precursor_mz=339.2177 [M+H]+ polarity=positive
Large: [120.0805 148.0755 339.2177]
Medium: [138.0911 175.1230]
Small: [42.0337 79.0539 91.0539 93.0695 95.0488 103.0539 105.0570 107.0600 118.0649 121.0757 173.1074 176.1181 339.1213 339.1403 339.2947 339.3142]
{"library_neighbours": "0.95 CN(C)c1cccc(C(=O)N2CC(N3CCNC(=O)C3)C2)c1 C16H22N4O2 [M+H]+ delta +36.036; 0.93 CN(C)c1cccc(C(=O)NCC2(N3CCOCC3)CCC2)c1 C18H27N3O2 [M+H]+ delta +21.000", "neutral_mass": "338.2107", "formula": "C20H26N4O", "rdbe": "10", "smiles": "CN(C)c1cccc(C(=O)NCC2CCN(c3ccccn3)CC2)c1", "instrument": "Orbitrap ID-X", "collision_energy": "NCE 20/45/60 merged"}
